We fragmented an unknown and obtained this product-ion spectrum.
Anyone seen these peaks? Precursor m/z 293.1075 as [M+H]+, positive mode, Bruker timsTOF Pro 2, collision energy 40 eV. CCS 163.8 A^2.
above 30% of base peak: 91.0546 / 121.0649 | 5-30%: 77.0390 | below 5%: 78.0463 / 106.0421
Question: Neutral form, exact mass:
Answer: 292.0994
Question: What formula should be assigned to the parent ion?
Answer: C13H17N4O2S+
Question: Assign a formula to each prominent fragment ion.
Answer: 121.0649 C8H9O+; 91.0546 C7H7+; 78.0463 C6H6+; 77.0390 C6H5+
Question: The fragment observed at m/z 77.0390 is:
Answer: C6H5+
Question: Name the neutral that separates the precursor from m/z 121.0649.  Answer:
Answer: C5H8N4OS
Question: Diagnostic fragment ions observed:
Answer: 91.0546 = benzyl/tropylium, 77.0390 = phenyl
Question: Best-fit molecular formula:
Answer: C13H16N4O2S
Question: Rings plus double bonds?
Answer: 8
Question: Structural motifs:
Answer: amide; methoxy; thioether; benzene ring
Question: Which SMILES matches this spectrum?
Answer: C(Sc1nnc(C)n1CC(N)=O)c1cccc(OC)c1
